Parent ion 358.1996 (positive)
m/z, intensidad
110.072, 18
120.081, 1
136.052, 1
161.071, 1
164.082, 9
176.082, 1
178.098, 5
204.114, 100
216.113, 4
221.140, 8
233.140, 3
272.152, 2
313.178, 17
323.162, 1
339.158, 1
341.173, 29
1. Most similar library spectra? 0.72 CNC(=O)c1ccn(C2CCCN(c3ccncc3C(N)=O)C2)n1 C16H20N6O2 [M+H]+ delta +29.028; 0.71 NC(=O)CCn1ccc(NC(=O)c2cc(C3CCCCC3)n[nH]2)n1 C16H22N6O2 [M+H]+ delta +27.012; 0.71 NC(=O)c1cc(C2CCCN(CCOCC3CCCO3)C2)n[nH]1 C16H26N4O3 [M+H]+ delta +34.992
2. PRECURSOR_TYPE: [M+H]+
3. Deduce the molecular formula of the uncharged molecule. C17H23N7O2
4. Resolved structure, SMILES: Cn1cc(N2CCC(N3CCCC(c4cc(C(N)=O)[nH]n4)C3)C2=O)cn1
5. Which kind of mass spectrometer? Bruker timsTOF Pro 2
6. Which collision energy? 40 eV
7. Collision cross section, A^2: 192.8
